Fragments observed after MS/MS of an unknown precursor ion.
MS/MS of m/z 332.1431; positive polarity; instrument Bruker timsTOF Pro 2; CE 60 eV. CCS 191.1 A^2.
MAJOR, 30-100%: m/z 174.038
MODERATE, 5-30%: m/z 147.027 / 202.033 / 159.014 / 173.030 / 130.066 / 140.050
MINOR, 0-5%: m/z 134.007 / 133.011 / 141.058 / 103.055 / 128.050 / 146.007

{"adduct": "[M+H]+", "neutral_mass": "331.1354", "precursor_ion": "C17H22N3O2S+", "formula": "C17H21N3O2S", "rdbe": "9", "smiles": "Cc1csc(-c2ccc(C(=O)N3CCN(CCO)CC3)cc2)n1", "name": "2-{4-[4-(4-methyl-1,3-thiazol-2-yl)benzoyl]piperazin-1-yl}ethan-1-ol"}
